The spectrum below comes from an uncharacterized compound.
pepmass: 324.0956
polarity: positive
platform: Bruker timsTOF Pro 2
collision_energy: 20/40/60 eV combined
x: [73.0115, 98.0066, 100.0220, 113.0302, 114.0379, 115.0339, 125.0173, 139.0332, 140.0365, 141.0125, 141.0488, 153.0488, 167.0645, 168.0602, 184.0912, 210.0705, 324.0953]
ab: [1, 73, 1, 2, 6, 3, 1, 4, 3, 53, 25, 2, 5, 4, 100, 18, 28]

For [M+H]+ the neutral molecule weighs 324.0956 - 1.0073 = 323.0883.
Of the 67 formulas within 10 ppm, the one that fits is C13H17N5OS2 (+2.7 ppm, RDBE 8).
Fragment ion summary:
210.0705 C9H12N3OS+, loss of C4H6N2S
184.0912 C8H14N3S+, loss of C5H4N2OS
141.0488 C6H9N2S+, loss of C7H9N3OS
141.0125 C5H5N2OS+, loss of C8H13N3S
98.0066 C4H4NS+, loss of C9H14N4OS
Parts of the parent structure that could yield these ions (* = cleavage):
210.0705 *C(=O)N1CCN(c2nc(C)cs2)CC1
184.0912 *N1CCN(c2nc(C)cs2)CC1
141.0125 *C(=O)NCc1nccs1
The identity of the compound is Cc1csc(N2CCN(C(=O)NCc3nccs3)CC2)n1, formula C13H17N5OS2.
